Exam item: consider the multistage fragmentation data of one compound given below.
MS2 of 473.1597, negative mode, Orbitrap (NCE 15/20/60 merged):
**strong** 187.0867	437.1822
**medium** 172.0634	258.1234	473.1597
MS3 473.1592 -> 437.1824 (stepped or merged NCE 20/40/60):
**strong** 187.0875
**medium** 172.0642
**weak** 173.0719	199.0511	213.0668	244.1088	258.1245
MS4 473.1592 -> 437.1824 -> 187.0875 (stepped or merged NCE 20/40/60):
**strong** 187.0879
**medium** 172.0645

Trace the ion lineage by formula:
C23H26ClN4O5- -(ClH)-> C23H25N4O5- -(C12H14N2O4)-> C11H11N2O-
Adduct	[M+Cl]-
Formula	C23H26N4O5
Name	3-(4-{[(3,5-DIMETHOXYPHENYL)CARBAMOYL]METHYL}-3-OXO-3,4-DIHYDROQUINOXALIN-2-YL)-N-ETHYLPROPANAMIDE
Smiles	CCNC(=O)CCc1nc2ccccc2n(CC(=O)Nc2cc(OC)cc(OC)c2)c1=O
